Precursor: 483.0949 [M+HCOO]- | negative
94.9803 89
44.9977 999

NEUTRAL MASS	438.0973
CANDIDATE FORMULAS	C19H17F3N4O3S (-1.5 ppm), C18H20Cl2N6O3 (-1.6 ppm), C16H19Cl2F3N6O (+4.0 ppm); 155 CHNOPSFCl formulas within 5 ppm
FORMULA	C19H17F3N4O3S
SMILES	O=S(=O)(c1ccc(OC(F)(F)F)cc1)N1CCC(n2cc(-c3ccccc3)nn2)C1
INSTRUMENT	Orbitrap ID-X
COLLISION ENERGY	NCE 60
